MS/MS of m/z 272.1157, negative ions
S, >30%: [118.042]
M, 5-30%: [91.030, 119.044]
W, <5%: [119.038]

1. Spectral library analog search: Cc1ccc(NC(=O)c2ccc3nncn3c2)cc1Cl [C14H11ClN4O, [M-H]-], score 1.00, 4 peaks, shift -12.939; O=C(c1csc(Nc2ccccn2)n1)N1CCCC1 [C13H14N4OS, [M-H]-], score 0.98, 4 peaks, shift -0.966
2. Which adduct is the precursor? [M-H]-
3. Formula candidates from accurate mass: C13H15N5O2 (+1.5 ppm), C7H21Cl2N7 (-2.1 ppm), C10H21F2NO3S (+7.2 ppm), C6H20FN7S2 (+8.8 ppm), C7H20ClN5O4 (+9.5 ppm); 18 CHNOPSFCl formulas within 10 ppm
4. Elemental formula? C13H15N5O2
5. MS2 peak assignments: 118.042 C6H4N3-, 91.030 C5H3N2-
6. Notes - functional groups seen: amide; lactam; pyridine; imidazole
7. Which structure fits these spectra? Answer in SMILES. CC1NC(=O)CCC1NC(=O)c1ccc2nc[nH]c2n1
8. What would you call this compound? N-(2-methyl-6-oxopiperidin-3-yl)-3H-imidazo[4,5-b]pyridine-5-carboxamide
9. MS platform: Bruker timsTOF Pro 2
10. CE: 60 eV
11. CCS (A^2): 167.9
